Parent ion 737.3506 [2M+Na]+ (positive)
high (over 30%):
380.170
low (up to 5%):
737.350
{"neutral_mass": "357.1801", "formula": "C18H23N5O3", "precursor_ion": "C36H46N10NaO6+", "fragments": "380.170 C18H23N5NaO3+", "instrument": "Bruker timsTOF Pro 2", "collision_energy": "stepped 20/40/60 eV", "ccs": "271.0"}
